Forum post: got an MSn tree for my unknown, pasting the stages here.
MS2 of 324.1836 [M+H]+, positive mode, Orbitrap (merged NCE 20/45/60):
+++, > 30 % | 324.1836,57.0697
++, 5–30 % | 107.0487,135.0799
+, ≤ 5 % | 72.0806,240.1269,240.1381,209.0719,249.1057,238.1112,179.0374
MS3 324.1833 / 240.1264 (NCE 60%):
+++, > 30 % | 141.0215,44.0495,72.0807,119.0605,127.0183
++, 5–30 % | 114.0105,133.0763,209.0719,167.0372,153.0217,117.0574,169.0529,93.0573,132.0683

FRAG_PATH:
C17H27ClN3O+, minus C5H8O gives C12H19ClN3+
Q: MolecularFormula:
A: C17H26ClN3O
Q: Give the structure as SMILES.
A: CCN1CCN(c2c(Cl)cccc2NC(=O)C(C)(C)C)CC1
